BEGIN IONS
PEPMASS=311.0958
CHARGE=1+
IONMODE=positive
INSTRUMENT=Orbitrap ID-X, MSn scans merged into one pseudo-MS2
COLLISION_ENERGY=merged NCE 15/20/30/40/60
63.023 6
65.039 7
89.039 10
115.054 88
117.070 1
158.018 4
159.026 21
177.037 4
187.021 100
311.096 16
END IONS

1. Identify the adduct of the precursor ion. [M+H]+
2. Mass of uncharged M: 310.0888
3. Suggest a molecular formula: C16H14N4OS
4. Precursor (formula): C16H15N4OS+
5. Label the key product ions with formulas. 187.021 C11H7OS+, 159.026 C10H7S+, 158.018 C10H6S+, 89.039 C7H5+
6. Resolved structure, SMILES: O=C(c1ccc(-c2ccsc2)cc1)N1CC(n2nccn2)C1
